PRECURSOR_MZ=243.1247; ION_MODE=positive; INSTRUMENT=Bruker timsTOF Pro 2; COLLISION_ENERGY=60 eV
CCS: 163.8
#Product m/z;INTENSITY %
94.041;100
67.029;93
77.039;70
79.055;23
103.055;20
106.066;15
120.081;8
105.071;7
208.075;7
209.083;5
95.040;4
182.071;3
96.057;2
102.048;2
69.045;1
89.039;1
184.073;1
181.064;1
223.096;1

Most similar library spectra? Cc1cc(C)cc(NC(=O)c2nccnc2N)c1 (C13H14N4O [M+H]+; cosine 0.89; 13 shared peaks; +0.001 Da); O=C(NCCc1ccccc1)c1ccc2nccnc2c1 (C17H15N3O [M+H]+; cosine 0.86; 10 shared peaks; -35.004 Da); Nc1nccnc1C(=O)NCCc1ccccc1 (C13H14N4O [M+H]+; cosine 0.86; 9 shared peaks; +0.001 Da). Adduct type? [M+H]+. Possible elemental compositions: C5H16ClFN8 (+1.5 ppm), C10H15FN4O2 (-2.0 ppm), C13H14N4O (+2.7 ppm), C9H19FO6 (+3.5 ppm), C8H20FN2O3P (-8.8 ppm); 13 CHNOPSFCl formulas within 10 ppm. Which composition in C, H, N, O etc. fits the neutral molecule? C13H14N4O. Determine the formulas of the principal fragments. 120.081 C8H10N+, 106.066 C7H8N+, 103.055 C8H7+, 94.041 C4H4N3+, 77.039 C6H5+. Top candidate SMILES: Cc1ccc(NC(=O)c2nccnc2N)cc1C.
